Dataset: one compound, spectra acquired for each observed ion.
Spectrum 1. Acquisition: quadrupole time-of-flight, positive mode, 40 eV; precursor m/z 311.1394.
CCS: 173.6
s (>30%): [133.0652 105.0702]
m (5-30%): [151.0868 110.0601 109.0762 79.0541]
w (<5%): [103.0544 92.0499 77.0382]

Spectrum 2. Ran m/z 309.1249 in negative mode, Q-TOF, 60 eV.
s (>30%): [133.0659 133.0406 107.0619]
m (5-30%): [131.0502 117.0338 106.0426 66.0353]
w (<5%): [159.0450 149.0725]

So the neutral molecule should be 310.1321 from 311.1394 as [M+H]+, 310.1322 from 309.1249 as [M-H]-.
1. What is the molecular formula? C18H18N2O3
2. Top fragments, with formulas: from the [M-H]- precursor, 133.0659 C9H9O-, 133.0406 C7H5N2O-, 131.0502 C9H7O-, 107.0619 C6H7N2-, 106.0426 C7H6O-
3. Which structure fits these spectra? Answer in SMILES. CC(=O)Nc1cccc(NC(=O)C2CCOc3ccccc32)c1
4. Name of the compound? N-(3-acetamidophenyl)-3,4-dihydro-2H-1-benzopyran-4-carboxamide
